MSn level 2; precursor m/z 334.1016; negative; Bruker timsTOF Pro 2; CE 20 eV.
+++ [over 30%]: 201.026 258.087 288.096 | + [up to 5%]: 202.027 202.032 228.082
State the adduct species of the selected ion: [M+HCOO]-. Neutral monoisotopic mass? 289.1038. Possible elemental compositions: C10H11N9O2 (-0.6 ppm), C12H14F3N3O2 (-1.4 ppm), C8H21FN3O3PS (+3.0 ppm), C9H15F4N3O3 (-5.4 ppm), C8H10F3N9 (+7.9 ppm); 31 CHNOPSFCl formulas within 10 ppm. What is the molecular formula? C12H14F3N3O2. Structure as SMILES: O=C(NCc1cccc(C(F)(F)F)n1)NC1CC1CO.
